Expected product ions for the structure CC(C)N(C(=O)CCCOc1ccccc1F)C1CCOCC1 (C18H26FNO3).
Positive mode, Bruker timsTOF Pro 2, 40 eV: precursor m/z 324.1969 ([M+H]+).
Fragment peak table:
<peaks>
[212.165 17]
[181.067 13]
[180.083 4]
[170.118 23]
[163.056 7]
[144.139 23]
[139.056 18]
[135.061 4]
[128.108 56]
[126.092 5]
[125.041 26]
[113.041 7]
[102.092 5]
[98.061 47]
[86.061 100]
[85.065 19]
[72.081 12]
[69.034 33]
[68.050 8]
[67.055 15]
</peaks>
